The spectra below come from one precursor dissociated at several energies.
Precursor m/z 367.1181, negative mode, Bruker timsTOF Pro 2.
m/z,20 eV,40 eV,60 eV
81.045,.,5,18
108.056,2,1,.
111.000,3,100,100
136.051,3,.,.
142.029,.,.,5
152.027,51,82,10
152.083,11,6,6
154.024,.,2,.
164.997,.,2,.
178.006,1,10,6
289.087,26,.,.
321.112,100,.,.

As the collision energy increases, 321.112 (C15H18ClN4O2-) gives way to 111.000 (C6H4Cl-) as the dominant ion.
Question: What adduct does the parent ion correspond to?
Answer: [M+HCOO]-
Question: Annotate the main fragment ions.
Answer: 321.112 C15H18ClN4O2-; 289.087 C14H14ClN4O-; 178.006 C9H5ClNO-; 152.083 C7H10N3O-; 152.027 C8H7ClN-; 111.000 C6H4Cl-; 81.045 C4H5N2-
Question: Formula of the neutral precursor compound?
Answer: C15H19ClN4O2
Question: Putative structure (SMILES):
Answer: COCC(NC(=O)NCc1ccnn1C)c1ccc(Cl)cc1
